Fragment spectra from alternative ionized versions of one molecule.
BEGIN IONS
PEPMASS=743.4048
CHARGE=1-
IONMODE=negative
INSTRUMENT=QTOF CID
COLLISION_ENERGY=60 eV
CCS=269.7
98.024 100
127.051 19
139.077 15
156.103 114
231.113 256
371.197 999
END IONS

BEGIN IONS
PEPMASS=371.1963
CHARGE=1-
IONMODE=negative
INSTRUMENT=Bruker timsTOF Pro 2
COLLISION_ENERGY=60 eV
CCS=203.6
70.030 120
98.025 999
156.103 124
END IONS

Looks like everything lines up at 372.2060 from 743.4048 as [2M-H]-; 372.2036 from 371.1963 as [M-H]- neutral.
Question: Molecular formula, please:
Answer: C21H28N2O4
Question: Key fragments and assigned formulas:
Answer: from the [2M-H]- precursor, 371.197 C21H27N2O4-; 231.113 C13H15N2O2-; 156.103 C8H14NO2-; 98.024 C4H4NO2-
Question: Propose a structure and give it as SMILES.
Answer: CC(c1ccccc1)N1CC(C(=O)NC2CCCCCC2C(=O)O)CC1=O
